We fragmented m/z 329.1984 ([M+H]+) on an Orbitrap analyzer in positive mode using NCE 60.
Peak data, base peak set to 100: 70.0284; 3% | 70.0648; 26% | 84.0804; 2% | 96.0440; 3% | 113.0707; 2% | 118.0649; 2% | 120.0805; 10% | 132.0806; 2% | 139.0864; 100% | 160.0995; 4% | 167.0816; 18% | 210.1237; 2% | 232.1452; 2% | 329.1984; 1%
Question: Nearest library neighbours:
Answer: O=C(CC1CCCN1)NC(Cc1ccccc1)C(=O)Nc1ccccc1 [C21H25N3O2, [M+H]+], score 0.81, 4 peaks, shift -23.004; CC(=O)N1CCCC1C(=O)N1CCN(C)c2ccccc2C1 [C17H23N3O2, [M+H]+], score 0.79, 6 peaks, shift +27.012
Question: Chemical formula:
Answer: C18H24N4O2
Question: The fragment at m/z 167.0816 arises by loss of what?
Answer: C10H14N2
Question: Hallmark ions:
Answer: 70.0648 = pyrrolinium (proline/pyrrolidine immonium)
Question: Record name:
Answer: 2-[2-(4-phenyl-1-piperazinyl)ethyl]tetrahydro-1H-pyrrolo[1,2-c]imidazole-1,3(2H)-dione
Question: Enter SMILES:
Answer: O=C1C2CCCN2C(=O)N1CCN1CCN(c2ccccc2)CC1
